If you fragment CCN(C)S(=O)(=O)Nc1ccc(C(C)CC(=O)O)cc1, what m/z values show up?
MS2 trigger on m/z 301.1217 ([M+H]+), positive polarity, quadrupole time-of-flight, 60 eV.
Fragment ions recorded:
strong (>30%): 117.058 [C8H7N+] 115.055 [C9H7+] 105.070 [C8H9+]
medium (5-30%): 77.039 [C6H5+] 91.055 [C7H7+] 130.066 [C9H8N+] 94.066 [C6H8N+] 103.055 [C8H7+]
CCS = 162.1
